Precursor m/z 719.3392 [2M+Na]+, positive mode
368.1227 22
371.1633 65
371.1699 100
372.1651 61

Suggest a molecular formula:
C18H22F2N4O
MS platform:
Bruker timsTOF Pro 2
Energy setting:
40 eV
CCS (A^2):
250.6
